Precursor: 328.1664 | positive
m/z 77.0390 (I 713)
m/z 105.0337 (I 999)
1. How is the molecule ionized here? [M+H]+
2. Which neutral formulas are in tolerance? C10H23ClFN7O2 (+1.7 ppm), C18H21N3O3 (+2.5 ppm), C12H26ClN3O5 (+9.2 ppm); 36 CHNOPSFCl formulas within 10 ppm
3. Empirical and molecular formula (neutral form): C18H21N3O3
4. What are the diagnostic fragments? 105.0337 = benzoyl, 77.0390 = phenyl
5. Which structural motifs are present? amide, benzene ring, piperidine
6. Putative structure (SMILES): c1ccc(C(=O)N2CCCCC2c2nnc(C3CCCO3)o2)cc1
7. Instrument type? Bruker timsTOF Pro 2
8. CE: 60 eV
9. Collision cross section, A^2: 179.3
